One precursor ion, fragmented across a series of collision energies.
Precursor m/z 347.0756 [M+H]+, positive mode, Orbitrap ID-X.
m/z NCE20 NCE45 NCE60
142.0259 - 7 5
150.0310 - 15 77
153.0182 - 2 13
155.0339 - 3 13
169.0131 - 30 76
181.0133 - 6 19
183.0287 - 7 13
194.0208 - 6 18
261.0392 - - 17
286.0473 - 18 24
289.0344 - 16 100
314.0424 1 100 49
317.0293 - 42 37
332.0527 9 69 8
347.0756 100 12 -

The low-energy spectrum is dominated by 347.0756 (C17H15O8+), the high-energy spectrum by 289.0344 (C14H9O7+).
{"fragments": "332.0527 C16H12O8+; 317.0293 C15H9O8+; 314.0424 C16H10O7+; 289.0344 C14H9O7+; 286.0473 C15H10O6+; 194.0208 C9H6O5+; 153.0182 C7H5O4+; 150.0310 C8H6O3+", "formula": "C17H14O8", "class": "Phenylpropanoids and polyketides / Flavonoids", "smiles": "COc1c(O)ccc(O)c1-c1cc(=O)c2c(O)cc(O)c(OC)c2o1", "name": "Ganhuangenin", "main_family": "Lamiaceae"}
